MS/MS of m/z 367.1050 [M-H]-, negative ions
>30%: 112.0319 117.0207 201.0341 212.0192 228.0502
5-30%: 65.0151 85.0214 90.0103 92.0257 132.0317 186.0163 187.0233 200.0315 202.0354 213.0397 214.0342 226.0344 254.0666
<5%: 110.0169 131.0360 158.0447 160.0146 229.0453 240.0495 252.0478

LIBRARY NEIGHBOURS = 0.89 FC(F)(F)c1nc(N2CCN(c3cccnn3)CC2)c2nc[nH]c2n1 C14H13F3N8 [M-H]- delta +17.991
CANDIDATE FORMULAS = C14H12F4N8 (+0.5 ppm), C12H23F3O7S (+1.7 ppm), C11H18F6N4OS (+4.7 ppm), C15H26Cl2N2O2S (+8.3 ppm), C12H19F6N2O2P (+9.4 ppm); 125 CHNOPSFCl formulas within 10 ppm
FORMULA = C14H12F4N8
PRECURSOR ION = C14H11F4N8-
SMILES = Fc1cnc(N2CCN(c3nc(C(F)(F)F)nc4[nH]cnc34)CC2)nc1
NAME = 6-[4-(5-fluoropyrimidin-2-yl)piperazin-1-yl]-2-(trifluoromethyl)-9H-purine
INSTRUMENT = Bruker timsTOF Pro 2
COLLISION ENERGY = 60 eV
CCS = 179.9
